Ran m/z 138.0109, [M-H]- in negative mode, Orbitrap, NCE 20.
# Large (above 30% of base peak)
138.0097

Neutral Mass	139.0182
Candidate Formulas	C5H2FN3O (-0.1 ppm)
Formula	C5H2FN3O
